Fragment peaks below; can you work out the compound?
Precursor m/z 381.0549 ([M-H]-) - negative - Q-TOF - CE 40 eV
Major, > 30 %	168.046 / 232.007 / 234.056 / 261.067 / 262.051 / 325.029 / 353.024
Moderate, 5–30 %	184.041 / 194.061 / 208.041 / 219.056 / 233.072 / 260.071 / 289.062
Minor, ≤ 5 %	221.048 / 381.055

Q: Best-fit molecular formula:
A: C19H14N2O5S
Q: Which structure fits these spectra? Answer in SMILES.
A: O=C1Nc2ccc(S(=O)(=O)Nc3ccc4c(c3)OCCO4)c3cccc1c23
